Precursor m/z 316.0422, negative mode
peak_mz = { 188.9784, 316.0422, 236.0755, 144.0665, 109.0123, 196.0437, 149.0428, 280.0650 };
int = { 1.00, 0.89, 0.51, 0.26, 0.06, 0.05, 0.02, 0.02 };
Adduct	[M-H]-
Candidate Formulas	C13H16ClNO4S (+2.0 ppm), C14H12ClN5S (-2.3 ppm), C6H11Cl2F2N9 (+3.9 ppm), C13H10F3NO5 (-5.1 ppm), C12H11N7S2 (-7.1 ppm); 72 CHNOPSFCl formulas within 10 ppm
Formula	C13H16ClNO4S
Fragments	236.0755 C12H14NO2S-, 144.0665 C6H10NO3-, 109.0123 C6H5S-
Smiles	O=C(O)CC1CN(C(=O)CCc2ccc(Cl)s2)CCO1
Instrument	Bruker timsTOF Pro 2
Collision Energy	20 eV
Ccs	172.0
